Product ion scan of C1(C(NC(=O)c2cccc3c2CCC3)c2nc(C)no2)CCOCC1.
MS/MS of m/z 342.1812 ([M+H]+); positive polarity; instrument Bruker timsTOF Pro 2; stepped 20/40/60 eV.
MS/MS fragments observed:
+++ (30-100%):
117.070 145.065
++ (5-30%):
91.054 115.054
Collision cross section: 184.1
